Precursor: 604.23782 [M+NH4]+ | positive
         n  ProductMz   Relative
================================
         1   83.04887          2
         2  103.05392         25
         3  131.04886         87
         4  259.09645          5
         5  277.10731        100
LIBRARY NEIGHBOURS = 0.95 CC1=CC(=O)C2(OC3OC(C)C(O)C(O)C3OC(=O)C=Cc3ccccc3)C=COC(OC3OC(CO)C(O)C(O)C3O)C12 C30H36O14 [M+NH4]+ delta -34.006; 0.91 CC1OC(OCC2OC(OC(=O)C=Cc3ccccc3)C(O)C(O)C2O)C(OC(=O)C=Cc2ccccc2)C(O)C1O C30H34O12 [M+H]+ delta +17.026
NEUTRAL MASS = 586.2050
CANDIDATE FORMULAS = C22H29F3N10O4S (-1.0 ppm), C26H33ClF6N2O4 (+1.2 ppm), C30H34O12 (-1.8 ppm), C24H40FO11PS (+4.6 ppm); 353 CHNOPSFCl formulas within 5 ppm
FORMULA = C30H34O12
CLASS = Cinnamic acid esters
SMILES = CC1OC(OCC2OC(OC(=O)C=Cc3ccccc3)C(O)C(O)C2O)C(O)C(OC(=O)C=Cc2ccccc2)C1O
INSTRUMENT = Orbitrap ID-X
COLLISION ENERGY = merged NCE 15/20/60
